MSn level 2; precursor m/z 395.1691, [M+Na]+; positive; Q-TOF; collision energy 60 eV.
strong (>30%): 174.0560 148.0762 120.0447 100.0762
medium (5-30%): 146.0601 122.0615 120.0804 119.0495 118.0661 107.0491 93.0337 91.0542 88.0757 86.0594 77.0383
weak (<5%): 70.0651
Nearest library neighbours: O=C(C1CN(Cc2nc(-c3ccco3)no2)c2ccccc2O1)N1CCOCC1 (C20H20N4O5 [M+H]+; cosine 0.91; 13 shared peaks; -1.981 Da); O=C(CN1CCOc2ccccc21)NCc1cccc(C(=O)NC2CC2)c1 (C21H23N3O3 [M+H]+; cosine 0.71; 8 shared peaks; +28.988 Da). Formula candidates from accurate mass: C19H24N4O4 (+0.3 ppm), C19H32O3S2 (+1.6 ppm), C17H34Cl2O4 (-9.5 ppm); 72 CHNOPSFCl formulas within 10 ppm. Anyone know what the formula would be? C19H24N4O4. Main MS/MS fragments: 174.0560 C10H8NO2+; 148.0762 C9H10NO+; 146.0601 C9H8NO+; 120.0804 C8H10N+; 120.0447 C7H6NO+; 107.0491 C7H7O+; 100.0762 C5H10NO+; 91.0542 C7H7+. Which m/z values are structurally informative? 100.0762 = methylene-morpholinium, 77.0383 = phenyl. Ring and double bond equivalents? 10. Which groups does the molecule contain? amide, aniline nitrogen, benzene ring, morpholine. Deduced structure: CCCc1nc(CN2CC(C(=O)N3CCOCC3)Oc3ccccc32)no1.
